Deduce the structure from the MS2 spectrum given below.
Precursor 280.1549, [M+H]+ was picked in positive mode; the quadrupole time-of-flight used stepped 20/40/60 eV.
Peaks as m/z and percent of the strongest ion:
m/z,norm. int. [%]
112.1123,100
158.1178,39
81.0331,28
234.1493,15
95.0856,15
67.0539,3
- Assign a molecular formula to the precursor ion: C15H22NO4+
- Which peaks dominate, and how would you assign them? 234.1493 C14H20NO2+, 158.1178 C8H16NO2+, 112.1123 C7H14N+, 95.0856 C7H11+, 81.0331 C5H5O+
- Which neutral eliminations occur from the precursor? CH2O2 (formic acid (or H2O + CO)) to 234.1493
- Proposed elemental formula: C15H21NO4
- Identify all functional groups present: carboxylic acid, amide, furan
- 2D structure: O=C(CCc1ccco1)NC1(C(=O)O)CCCCCC1
